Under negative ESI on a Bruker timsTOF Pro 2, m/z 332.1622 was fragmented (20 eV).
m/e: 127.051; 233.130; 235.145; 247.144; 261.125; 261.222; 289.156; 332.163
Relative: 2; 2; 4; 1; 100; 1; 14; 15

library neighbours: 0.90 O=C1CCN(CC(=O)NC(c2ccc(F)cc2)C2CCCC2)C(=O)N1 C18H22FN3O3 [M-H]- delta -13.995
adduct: [M-H]-
neutral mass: 333.1689
candidate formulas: C17H23N3O4 (+1.9 ppm), C15H25F2N3OS (+2.5 ppm), C17H26ClF2NO (+7.1 ppm); 32 CHNOPSFCl formulas within 10 ppm
formula: C17H23N3O4
fragments: 289.156 C16H21N2O3-, 261.125 C14H17N2O3-, 235.145 C13H19N2O2-
neutral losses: CHNO (isocyanic acid) to 289.156
rdbe: 8
smiles: CC(C)(C)OCc1cccc(NC(=O)CN2CCC(=O)NC2=O)c1
name: N-{3-[(tert-butoxy)methyl]phenyl}-2-(2,4-dioxo-1,3-diazinan-1-yl)acetamide
